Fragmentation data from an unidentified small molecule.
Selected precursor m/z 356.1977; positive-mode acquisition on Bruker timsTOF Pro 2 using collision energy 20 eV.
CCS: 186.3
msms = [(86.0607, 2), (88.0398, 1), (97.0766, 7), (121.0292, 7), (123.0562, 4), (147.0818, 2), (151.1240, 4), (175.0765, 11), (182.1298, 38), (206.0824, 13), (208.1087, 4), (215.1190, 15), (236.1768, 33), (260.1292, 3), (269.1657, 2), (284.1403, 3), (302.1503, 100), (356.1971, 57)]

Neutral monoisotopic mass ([M+H]+): 356.1977 - 1.0073 = 355.1904 Da
Of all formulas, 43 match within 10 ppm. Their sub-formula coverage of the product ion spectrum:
C20H25N3O3 +2.3 ppm, 100%
C14H26N7O2P +5.2 ppm, 100%
C13H22FN9O2 +6.7 ppm, 100%
Tie-break: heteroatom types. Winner C20H25N3O3 (+2.3 ppm, RDBE 10); runner-up C14H26N7O2P needs more element kinds.
Peak-by-peak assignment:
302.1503 C16H20N3O3+, loss of C4H6
208.1087 C10H14N3O2+, loss of C10H12O
206.0824 C11H12NO3+, loss of C9H14N2
182.1298 C9H16N3O+, loss of C11H10O2
175.0765 C11H11O2+, loss of C9H15N3O
151.1240 C9H15N2+, loss of C11H11NO3
123.0562 C6H7N2O+, loss of C14H19NO2
121.0292 C7H5O2+, loss of C13H21N3O
97.0766 C5H9N2+, loss of C15H17NO3
Proposed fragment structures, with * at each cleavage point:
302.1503 *Oc1ccccc1C(=O)N1CCOC(c2cnn(CC)c2)C1
208.1087 *C(=O)N1CCOC(c2cnn(CC)c2)C1
206.0824 *Oc1ccccc1C(=O)N1CCOC(*)C1
182.1298 *N1CCOC(c2cnn(CC)c2)C1
Correct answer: C1CN(C(=O)c2ccccc2OCC2CC2)CC(c2cnn(CC)c2)O1 with formula C20H25N3O3
